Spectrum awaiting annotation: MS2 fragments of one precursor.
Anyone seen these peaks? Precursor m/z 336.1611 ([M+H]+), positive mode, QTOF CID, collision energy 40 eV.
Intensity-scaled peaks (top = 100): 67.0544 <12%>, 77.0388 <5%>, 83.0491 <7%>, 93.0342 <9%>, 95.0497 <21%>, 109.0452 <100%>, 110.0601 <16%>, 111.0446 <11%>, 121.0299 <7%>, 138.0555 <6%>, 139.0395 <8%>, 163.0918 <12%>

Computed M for [M+H]+: 336.1611 - 1.0073 = 335.1538
formula_candidates=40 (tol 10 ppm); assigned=C18H22FNO4; error=+1.6 ppm; rdbe=8
Taking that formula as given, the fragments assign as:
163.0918 C11H12F+, loss of C7H11NO4
139.0395 C7H7O3+, loss of C11H16FNO
138.0555 C7H8NO2+, loss of C11H15FO2
111.0446 C6H7O2+, loss of C12H16FNO2
110.0601 C6H8NO+, loss of C12H15FO3
109.0452 C7H6F+, loss of C11H17NO4; fluorobenzyl
83.0491 C5H7O+, loss of C13H16FNO3
77.0388 C6H5+, loss of C12H18FNO4; phenyl
67.0544 C5H7+, loss of C13H16FNO4
Verdict: O=C(NC1CCC(c2cccc(F)c2)C1)C1=CC(O)C(O)C(O)C1 (formula C18H22FNO4).
